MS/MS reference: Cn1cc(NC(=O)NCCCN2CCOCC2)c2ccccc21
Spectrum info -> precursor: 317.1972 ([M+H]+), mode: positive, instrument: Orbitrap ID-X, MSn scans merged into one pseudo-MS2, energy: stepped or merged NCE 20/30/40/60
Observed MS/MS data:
171.113; 100 [C8H15N2O2+] / 147.091; 52 [C9H11N2+] / 230.129; 46 [C13H16N3O+] / 317.197; 38 [C17H25N4O2+] / 100.076; 32 [C5H10NO+] / 56.013; 18 [C2H2NO+] / 132.068; 14 [C8H8N2+] / 173.071; 13 [C10H9N2O+] / 106.065; 11 / 56.049; 9 [C3H6N+] / 79.054; 9 [C6H7+] / 145.076; 8 [C9H9N2+] / 102.091; 7 [C5H12NO+] / 146.084; 7 [C9H10N2+] / 70.065; 6 [C4H8N+] / 202.097; 6 [C11H12N3O+] / 128.107; 5 [C7H14NO+] / 104.049; 5 / 126.091; 5 [C7H12NO+] / 58.065; 5 [C3H8N+]
